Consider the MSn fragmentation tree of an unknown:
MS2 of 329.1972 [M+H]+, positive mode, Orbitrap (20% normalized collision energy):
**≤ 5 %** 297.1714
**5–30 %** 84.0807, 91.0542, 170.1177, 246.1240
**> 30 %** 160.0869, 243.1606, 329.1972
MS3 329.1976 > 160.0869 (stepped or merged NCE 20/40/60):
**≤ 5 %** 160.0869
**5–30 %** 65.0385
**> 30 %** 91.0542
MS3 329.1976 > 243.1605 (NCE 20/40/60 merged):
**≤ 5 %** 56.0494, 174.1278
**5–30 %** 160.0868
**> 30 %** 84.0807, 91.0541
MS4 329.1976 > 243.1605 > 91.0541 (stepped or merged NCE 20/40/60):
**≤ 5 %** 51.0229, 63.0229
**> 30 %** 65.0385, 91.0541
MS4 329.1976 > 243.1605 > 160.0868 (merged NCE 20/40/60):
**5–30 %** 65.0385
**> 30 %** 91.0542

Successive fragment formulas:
C18H25N4O2+ -(C9H15NO2)-> C9H10N3+
C18H25N4O2+ -(C4H6O2)-> C14H19N4+ -(C7H12N4)-> C7H7+
C18H25N4O2+ -(C4H6O2)-> C14H19N4+ -(C5H9N)-> C9H10N3+
Empirical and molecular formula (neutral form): C18H24N4O2. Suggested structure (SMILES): COCCC(=O)N1CCCCC1c1nncn1Cc1ccccc1. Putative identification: 1-[2-(4-BENZYL-4H-1,2,4-TRIAZOL-3-YL)PIPERIDIN-1-YL]-3-METHOXYPROPAN-1-ONE.
